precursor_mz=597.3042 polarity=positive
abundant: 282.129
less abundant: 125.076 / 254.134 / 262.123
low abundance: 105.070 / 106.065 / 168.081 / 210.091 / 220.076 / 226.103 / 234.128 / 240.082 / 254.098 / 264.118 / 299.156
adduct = [2M+H]+
formula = C18H19FN2O
rdbe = 10
smiles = NCc1cccc(NC(=O)C2(c3ccc(F)cc3)CCC2)c1
instrument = Bruker timsTOF Pro 2
collision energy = 40 eV
ccs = 249.3
